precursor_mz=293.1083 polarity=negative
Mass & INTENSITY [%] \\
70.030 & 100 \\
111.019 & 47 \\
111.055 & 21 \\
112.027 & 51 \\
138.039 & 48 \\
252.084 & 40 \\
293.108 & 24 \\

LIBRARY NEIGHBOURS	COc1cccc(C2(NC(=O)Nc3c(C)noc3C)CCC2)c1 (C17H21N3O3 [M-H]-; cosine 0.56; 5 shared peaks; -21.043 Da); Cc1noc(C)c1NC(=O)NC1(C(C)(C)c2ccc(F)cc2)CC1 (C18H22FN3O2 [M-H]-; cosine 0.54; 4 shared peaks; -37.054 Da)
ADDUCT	[M-H]-
NEUTRAL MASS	294.1150
FORMULA	C13H18N4O2S
SMILES	CCC(C)(NC(=O)Nc1c(C)noc1C)c1nccs1
INSTRUMENT	Bruker timsTOF Pro 2
COLLISION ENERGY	20 eV
CCS	169.2
